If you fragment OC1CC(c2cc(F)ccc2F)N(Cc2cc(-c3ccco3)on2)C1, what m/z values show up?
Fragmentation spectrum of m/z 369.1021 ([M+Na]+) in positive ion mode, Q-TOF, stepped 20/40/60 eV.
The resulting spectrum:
101.020 2
127.036 72 C7H5F2+
167.067 30 C10H9F2+
194.077 9 C11H10F2N+
212.089 100 C11H12F2NO+
369.104 59 C18H16F2N2NaO3+
